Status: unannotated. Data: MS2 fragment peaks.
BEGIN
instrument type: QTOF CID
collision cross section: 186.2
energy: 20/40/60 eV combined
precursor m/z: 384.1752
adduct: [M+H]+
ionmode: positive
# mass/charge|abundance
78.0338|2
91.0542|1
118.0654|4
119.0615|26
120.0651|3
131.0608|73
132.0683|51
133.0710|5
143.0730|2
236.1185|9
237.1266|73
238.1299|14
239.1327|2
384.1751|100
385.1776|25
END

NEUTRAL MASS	383.1667
PRECURSOR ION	C21H26N3O2S+
FRAGMENTS	236.1185 C15H14N3+, 132.0683 C8H8N2+, 131.0608 C8H7N2+, 119.0615 C7H7N2+, 118.0654 C8H8N+
FORMULA	C21H25N3O2S
RDBE	11
GROUPS	aniline nitrogen, benzene ring, pyridine, imidazole
SMILES	O=S(=O)(Cc1cccc(NCc2cnc3ccccn23)c1)C1CCCCC1
